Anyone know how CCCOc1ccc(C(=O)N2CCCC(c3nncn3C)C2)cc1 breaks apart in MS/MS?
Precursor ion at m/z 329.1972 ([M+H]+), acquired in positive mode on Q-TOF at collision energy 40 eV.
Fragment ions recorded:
93.034 64
121.029 999
163.076 314
